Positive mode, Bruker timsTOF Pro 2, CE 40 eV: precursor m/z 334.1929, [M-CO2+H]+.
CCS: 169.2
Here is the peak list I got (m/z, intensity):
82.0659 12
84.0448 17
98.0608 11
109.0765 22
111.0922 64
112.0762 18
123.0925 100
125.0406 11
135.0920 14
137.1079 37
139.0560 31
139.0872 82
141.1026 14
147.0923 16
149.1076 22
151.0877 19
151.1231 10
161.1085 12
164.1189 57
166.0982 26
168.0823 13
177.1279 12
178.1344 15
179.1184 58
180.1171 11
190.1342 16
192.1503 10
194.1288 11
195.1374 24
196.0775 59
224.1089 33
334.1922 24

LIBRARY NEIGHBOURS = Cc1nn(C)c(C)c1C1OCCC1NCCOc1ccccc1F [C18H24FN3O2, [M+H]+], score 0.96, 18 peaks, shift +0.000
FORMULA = C22H23N3O3
PRECURSOR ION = C21H24N3O+
FRAGMENTS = 196.0775 C13H10NO+; 179.1184 C10H15N2O+; 139.0872 C7H11N2O+; 123.0925 C7H11N2+; 111.0922 C6H11N2+
SMILES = Cn1cccc1CNC(=O)C1CCCN1C(=O)c1ccc2ccccc2c1O
NAME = 1-(1-hydroxynaphthalene-2-carbonyl)-N-[(1-methyl-1H-pyrrol-2-yl)methyl]pyrrolidine-2-carboxamide
